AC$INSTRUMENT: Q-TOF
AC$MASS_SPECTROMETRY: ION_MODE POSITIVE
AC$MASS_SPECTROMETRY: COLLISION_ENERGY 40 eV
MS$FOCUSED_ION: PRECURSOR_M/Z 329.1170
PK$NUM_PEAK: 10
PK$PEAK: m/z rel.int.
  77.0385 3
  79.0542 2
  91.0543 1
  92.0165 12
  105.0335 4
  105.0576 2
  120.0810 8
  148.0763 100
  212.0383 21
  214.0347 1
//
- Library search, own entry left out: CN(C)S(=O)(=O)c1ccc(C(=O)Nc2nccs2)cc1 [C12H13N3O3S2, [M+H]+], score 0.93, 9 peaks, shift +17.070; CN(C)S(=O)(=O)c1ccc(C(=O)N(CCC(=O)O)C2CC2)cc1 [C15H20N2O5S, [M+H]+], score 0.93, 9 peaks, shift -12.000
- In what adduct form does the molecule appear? [M+H]+
- So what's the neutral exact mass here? 328.1093
- Candidate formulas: C14H20N2O5S (+1.3 ppm), C14H18ClFN4O2 (-1.5 ppm), C9H18ClF5N4O (+2.4 ppm), C15H21FN2OS2 (+5.5 ppm), C11H24N2O5S2 (-9.0 ppm); 66 CHNOPSFCl formulas within 10 ppm
- Proposed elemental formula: C14H20N2O5S
- Diagnostic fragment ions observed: 105.0335 = benzoyl; 77.0385 = phenyl
- Contained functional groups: ester; amide; sulfonamide; benzene ring
- Structure, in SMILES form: c1cc(C(=O)OCC(=O)NC(C)C)ccc1S(=O)(=O)N(C)C
